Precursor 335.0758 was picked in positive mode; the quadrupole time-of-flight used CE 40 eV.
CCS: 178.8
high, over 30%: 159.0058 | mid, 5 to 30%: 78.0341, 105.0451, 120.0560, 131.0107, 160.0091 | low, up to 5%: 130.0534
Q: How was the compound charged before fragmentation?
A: [M+H]+
Q: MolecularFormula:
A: C15H9F3N4O2
Q: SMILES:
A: O=C(NCc1nc(-c2ccccn2)no1)c1cc(F)c(F)c(F)c1
